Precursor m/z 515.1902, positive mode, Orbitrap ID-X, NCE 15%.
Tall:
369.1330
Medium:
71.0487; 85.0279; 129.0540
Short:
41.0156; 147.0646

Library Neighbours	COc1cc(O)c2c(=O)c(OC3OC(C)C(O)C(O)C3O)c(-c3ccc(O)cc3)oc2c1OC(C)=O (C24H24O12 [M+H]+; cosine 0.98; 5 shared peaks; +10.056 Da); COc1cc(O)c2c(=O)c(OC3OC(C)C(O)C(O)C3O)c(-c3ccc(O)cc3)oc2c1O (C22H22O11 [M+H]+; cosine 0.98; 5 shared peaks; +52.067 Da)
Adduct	[M+H]+
Formula	C27H30O10
Smiles	CC(C)=CCc1c(O)cc(O)c2c(=O)c(OC3OC(C)C(O)C(O)C3O)c(-c3ccc(OC)cc3)oc12
Name	Baohuoside I
Reported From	Epimedium sagittatum, Epimedium pubescens and 9 more
